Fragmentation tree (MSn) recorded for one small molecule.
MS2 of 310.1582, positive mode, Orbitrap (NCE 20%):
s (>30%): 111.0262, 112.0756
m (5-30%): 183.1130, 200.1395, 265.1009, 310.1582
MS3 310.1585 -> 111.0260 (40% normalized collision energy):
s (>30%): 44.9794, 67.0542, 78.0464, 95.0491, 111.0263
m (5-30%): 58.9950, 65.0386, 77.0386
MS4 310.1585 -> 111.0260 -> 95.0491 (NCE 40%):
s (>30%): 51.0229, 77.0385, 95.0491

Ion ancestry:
C15H24N3O2S+ -(C9H17N3O2)-> C6H7S+
Which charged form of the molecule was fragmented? [M+H]+. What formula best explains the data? C15H23N3O2S. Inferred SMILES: Cc1ccc(CNC(=O)C2CCN(C(=O)N(C)C)CC2)s1.
